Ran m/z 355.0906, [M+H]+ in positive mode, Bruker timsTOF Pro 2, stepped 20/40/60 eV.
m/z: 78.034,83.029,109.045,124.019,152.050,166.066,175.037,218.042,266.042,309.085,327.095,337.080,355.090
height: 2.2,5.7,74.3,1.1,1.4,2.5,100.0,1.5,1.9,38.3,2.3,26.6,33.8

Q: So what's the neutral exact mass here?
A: 354.0827
Q: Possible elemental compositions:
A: C16H13F3N2O4 (+1.6 ppm), C17H9F3N6 (-2.1 ppm), C14H21ClFO5P (+9.6 ppm); 128 CHNOPSFCl formulas within 10 ppm
Q: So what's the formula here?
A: C16H13F3N2O4
Q: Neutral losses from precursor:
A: H2O (water) to 337.080, CH2O2 (formic acid (or H2O + CO)) to 309.085
Q: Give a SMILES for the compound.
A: CN(Cc1ccccc1OC(F)(F)F)C(=O)c1ccc(C(=O)O)nc1
